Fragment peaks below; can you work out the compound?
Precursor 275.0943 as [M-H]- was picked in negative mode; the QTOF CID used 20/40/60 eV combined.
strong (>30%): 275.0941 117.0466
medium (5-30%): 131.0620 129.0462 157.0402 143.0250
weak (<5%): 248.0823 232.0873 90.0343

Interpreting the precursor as [M-H]- gives M = 275.0943 + 1.0073, i.e. 276.1016 Da.
26 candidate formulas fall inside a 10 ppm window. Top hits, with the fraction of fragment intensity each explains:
C16H12N4O +1.7 ppm, 100%
C13H13FN4O2 -2.5 ppm, 100%
C14H17N2O2P -4.3 ppm, 100%
Tie-break: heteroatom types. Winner C16H12N4O (+1.7 ppm, RDBE 13); runner-up C13H13FN4O2 needs more element kinds.
Taking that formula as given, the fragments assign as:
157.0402 C9H5N2O-, loss of C7H6N2
143.0250 C8H3N2O-, loss of C8H8N2
131.0620 C8H7N2-, loss of C8H4N2O
129.0462 C8H5N2-, loss of C8H6N2O
117.0466 C7H5N2-, loss of C9H6N2O
Substructures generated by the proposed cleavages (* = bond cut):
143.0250 *C(=O)Nc1cccc(C#N)c1
131.0620 *Cc1c[nH]c2ncccc12
129.0462 *Cc1c[nH]c2ncccc12
Conclusion: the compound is N#Cc1cccc(NC(=O)Cc2c[nH]c3ncccc23)c1, formula C16H12N4O.
